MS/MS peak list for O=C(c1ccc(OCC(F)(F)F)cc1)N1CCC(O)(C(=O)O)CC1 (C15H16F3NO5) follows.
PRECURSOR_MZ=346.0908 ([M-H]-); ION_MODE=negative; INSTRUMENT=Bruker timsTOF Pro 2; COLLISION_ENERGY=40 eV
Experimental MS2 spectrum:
Mass|abundance|assignment
148.040|4|C8H6NO2-
175.037|7|C8H6F3O-
198.037|26|
218.043|100|
218.082|6|C12H12NO3-
346.090|9|C15H15F3NO5-
